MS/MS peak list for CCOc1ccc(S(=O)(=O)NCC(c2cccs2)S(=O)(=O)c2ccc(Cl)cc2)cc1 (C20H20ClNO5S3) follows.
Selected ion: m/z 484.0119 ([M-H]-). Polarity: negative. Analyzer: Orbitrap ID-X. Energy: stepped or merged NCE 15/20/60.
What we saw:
tall (>30%)	174.9612, 270.9646 [C11H8ClO2S2-]
medium (5-30%)	110.9999
short (<5%)	126.9946
